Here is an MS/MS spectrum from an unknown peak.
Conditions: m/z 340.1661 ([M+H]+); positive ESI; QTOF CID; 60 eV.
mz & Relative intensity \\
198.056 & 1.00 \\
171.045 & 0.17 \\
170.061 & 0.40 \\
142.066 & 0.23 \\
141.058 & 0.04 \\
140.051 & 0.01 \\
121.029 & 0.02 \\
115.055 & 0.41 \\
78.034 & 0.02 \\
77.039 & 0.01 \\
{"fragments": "198.056 C12H8NO2+, 170.061 C11H8NO+, 142.066 C10H8N+, 141.058 C10H7N+", "formula": "C19H21N3O3", "smiles": "CN(CC(=O)N1CCCC1)C(=O)c1ccccc1Oc1cccnc1"}
